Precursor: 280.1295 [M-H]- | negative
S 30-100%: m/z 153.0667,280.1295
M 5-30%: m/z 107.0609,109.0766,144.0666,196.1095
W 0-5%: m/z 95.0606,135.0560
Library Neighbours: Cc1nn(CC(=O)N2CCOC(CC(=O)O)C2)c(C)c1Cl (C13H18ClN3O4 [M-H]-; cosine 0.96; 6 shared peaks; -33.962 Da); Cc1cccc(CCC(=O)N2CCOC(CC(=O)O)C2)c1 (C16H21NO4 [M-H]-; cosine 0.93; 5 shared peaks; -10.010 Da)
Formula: C13H19N3O4
Smiles: OC(=O)CC1CN(C(=O)Cn2nc(C)cc2C)CCO1
Instrument: Bruker timsTOF Pro 2
Collision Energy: 20/40/60 eV combined
Ccs: 179.1
